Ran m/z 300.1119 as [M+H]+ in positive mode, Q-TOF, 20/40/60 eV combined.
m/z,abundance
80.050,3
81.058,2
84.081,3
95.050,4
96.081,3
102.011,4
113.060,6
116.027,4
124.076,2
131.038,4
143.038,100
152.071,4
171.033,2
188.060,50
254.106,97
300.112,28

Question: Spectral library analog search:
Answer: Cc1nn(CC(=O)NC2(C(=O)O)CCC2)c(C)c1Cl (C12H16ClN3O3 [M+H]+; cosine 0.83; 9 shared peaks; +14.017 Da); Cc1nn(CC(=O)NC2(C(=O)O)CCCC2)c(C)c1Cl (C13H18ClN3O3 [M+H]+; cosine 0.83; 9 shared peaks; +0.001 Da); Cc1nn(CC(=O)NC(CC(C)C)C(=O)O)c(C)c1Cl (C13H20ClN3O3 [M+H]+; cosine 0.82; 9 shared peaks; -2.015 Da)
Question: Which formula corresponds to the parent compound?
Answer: C13H18ClN3O3
Question: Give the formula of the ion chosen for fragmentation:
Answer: C13H19ClN3O3+
Question: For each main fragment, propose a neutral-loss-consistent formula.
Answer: 254.106 C12H17ClN3O+, 188.060 C7H11ClN3O+, 143.038 C6H8ClN2+, 131.038 C5H8ClN2+, 113.060 C6H9O2+
Question: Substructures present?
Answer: carboxylic acid, amide, pyrazole, aryl chloride
Question: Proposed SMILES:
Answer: Cc1nn(CC(=O)NC(C)(C(=O)O)C2CC2)c(C)c1Cl
Question: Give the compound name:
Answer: 2-[2-(4-chloro-3,5-dimethyl-1H-pyrazol-1-yl)acetamido]-2-cyclopropylpropanoic acid
